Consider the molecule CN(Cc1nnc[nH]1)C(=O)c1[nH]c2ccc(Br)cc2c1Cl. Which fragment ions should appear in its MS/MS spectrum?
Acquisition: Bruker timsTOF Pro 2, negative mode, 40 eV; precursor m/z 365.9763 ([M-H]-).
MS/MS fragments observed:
above 30% of base peak	227.9229
5-30%	78.9181; 284.9395; 284.9466
below 5%	259.9467
CCS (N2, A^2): 169.5
